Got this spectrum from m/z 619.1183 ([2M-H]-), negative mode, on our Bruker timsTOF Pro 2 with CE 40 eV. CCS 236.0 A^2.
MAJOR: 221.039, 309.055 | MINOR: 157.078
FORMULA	C13H14N2O5S
SMILES	Cc1ccc(S(=O)(=O)NCC(O)C(=O)O)c2cccnc12
